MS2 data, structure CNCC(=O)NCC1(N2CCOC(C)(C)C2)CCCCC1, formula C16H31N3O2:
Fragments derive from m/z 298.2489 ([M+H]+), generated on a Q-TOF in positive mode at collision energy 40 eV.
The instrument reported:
67.054 6
89.071 15
93.070 3
95.086 100
98.096 3
112.112 48
116.107 43
183.149 12
